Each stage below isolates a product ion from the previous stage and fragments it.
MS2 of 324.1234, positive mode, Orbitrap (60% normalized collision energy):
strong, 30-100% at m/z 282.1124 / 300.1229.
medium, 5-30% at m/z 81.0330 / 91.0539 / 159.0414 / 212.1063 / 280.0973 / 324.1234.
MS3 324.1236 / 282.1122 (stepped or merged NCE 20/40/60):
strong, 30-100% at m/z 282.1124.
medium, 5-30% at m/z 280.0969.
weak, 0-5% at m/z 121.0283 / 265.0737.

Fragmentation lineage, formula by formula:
C19H18NO4+, minus C2H2O gives C17H16NO3+
1. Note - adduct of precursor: [M+H]+
2. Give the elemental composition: C19H17NO4
3. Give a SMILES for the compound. O=c1cc(O)c2c(=O)n(-c3ccccc3)c3c(c2o1)CCCCC3
4. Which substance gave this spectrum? 4-hydroxy-6-phenyl-6,7,8,9,10,11-hexahydrocyclohepta[b]pyrano[2,3-d]pyridine-2,5-dione
